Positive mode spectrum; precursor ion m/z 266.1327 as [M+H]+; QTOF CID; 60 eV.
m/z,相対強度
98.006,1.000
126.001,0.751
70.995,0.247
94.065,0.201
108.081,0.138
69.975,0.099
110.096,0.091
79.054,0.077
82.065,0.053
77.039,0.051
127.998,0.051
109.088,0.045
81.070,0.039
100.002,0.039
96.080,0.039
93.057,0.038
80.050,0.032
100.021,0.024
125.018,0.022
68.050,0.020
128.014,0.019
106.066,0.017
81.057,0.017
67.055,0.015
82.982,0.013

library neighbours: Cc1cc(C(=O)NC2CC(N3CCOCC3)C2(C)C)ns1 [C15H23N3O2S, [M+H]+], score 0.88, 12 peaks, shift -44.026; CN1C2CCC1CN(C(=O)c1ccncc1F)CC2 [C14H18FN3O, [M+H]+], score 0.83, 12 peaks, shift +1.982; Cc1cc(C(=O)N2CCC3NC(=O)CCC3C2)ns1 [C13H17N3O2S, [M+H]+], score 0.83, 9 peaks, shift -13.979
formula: C13H19N3OS
precursor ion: C13H20N3OS+
fragments: 126.001 C5H4NOS+; 110.096 C7H12N+; 108.081 C7H10N+; 98.006 C4H4NS+; 94.065 C6H8N+; 82.065 C5H8N+; 79.054 C6H7+; 77.039 C6H5+
smiles: Cc1cc(C(=O)N2CC3CCN(C)CC3C2)ns1
